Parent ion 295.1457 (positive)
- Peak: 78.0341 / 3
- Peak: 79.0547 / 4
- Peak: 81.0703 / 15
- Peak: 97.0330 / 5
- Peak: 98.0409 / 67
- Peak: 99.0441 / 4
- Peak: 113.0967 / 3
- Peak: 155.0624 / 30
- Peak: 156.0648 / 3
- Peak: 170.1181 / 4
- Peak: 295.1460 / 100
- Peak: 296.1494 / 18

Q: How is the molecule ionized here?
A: [M+H]+
Q: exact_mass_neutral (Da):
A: 294.1380
Q: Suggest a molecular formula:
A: C15H19FN2O3
Q: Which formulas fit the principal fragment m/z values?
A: 155.0624 C7H8FN2O+; 98.0409 C5H5FN+; 97.0330 C5H4FN+; 81.0703 C6H9+; 79.0547 C6H7+
Q: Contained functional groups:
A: ester; amide; methoxy; pyridine; aryl fluoride
Q: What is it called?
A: methyl 1-(N-methyl-3-fluoropyridine-4-amido)cyclohexane-1-carboxylate
Q: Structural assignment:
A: COC(=O)C1(N(C)C(=O)c2ccncc2F)CCCCC1
Q: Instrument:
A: Bruker timsTOF Pro 2
Q: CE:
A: 20/40/60 eV combined
Q: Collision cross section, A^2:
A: 171.1
